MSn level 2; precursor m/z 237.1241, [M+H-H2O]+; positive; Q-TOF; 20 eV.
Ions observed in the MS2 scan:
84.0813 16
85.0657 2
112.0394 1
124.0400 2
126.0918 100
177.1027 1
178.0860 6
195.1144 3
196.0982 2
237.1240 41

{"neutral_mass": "254.1267", "precursor_ion": "C12H17N2O3+", "fragments": "195.1144 C10H15N2O2+, 178.0860 C10H12NO2+, 126.0918 C7H12NO+, 84.0813 C5H10N+", "neutral_losses": "C2H2O (ketene) to 195.1144", "diagnostic_ions": "84.0813 = tetrahydropyridinium (piperidine type)", "formula": "C12H18N2O4", "rdbe": "5", "groups": "carboxylic acid; amide; piperidine", "smiles": "CC(=O)NC1CCCN(C(=O)C2CC2C(=O)O)C1"}
